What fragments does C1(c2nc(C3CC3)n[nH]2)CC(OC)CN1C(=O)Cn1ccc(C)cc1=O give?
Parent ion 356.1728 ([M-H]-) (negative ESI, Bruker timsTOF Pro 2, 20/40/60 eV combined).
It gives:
356.173 100
207.125 76
175.099 25
148.088 20
324.147 16
108.045 11
158.072 9
173.084 7
133.052 6
146.072 6
165.067 3
149.087 3
